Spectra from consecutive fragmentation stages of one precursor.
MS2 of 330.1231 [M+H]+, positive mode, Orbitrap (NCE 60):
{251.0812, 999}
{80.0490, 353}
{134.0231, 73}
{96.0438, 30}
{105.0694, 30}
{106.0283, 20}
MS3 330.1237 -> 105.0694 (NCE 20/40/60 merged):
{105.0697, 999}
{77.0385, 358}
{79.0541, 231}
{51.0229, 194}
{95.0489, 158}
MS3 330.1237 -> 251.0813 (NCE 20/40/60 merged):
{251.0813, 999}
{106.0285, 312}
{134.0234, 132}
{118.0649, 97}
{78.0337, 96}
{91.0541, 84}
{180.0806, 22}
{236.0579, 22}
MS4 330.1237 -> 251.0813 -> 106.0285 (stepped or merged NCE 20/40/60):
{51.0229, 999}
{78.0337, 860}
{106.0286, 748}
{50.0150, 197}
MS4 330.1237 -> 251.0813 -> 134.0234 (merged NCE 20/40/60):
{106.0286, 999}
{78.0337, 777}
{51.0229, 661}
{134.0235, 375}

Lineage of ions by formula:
C20H16N3O2+ -(C5H5N)-> C15H11N2O2+ -(C9H7NO)-> C6H4NO+
FORMULA	C20H15N3O2
SMILES	Cc1cccc(-c2nc3cc(NC(=O)c4ccccn4)ccc3o2)c1
NAME	N-[2-(3-methylphenyl)-1,3-benzoxazol-5-yl]-2-pyridinecarboxamide
